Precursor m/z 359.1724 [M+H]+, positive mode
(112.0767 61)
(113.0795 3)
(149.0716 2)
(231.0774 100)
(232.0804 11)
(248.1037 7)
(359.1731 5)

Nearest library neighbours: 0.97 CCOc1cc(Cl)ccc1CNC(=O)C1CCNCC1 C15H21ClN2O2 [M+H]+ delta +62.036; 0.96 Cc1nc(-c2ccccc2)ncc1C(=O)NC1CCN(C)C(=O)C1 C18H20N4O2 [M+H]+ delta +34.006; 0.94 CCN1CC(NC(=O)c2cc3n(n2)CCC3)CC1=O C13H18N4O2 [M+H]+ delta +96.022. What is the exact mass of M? 358.1641. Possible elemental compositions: C11H28ClN6O3P (+0.6 ppm), C18H22N4O4 (+2.8 ppm), C13H28FN2O6P (-5.0 ppm); 65 CHNOPSFCl formulas within 10 ppm. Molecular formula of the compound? C18H22N4O4. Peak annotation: 248.1037 C12H14N3O3+, 231.0774 C12H11N2O3+, 112.0767 C6H10NO+. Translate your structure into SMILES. CCc1nc(COc2ccc(C(=O)NC3CCN(C)C(=O)C3)cc2)no1. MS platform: Bruker timsTOF Pro 2. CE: 20 eV. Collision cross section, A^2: 198.1.
